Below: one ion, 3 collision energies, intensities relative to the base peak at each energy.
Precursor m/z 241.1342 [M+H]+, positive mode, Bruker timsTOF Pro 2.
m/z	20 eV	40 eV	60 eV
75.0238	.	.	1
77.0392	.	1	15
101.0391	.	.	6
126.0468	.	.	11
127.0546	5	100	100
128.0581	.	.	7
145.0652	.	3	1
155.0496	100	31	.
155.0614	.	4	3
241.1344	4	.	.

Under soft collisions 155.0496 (C11H7O+) leads; under hard collisions 127.0546 (C10H7+) leads.
fragments: 155.0496 C11H7O+; 127.0546 C10H7+; 126.0468 C10H6+; 77.0392 C6H5+
formula: C15H16N2O
smiles: O=C(c1ccc2ccccc2c1)N1CCNCC1
